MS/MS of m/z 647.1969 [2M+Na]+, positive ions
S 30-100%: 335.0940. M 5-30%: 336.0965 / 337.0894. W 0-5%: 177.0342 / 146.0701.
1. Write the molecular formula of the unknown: C16H16N4OS
2. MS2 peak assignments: 335.0940 C16H16N4NaOS+
3. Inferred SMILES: Cc1nnc(SCc2ncc(-c3ccccc3)o2)n1C1CC1
4. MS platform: Bruker timsTOF Pro 2
5. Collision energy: 40 eV
6. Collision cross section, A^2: 256.6
